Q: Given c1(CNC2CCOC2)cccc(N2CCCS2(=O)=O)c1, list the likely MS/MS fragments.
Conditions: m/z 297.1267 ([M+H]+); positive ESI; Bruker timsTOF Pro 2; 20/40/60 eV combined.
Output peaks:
91.0554 23
117.0628 2
118.0661 21
130.0666 2
131.0738 3
210.0595 100
297.1272 24
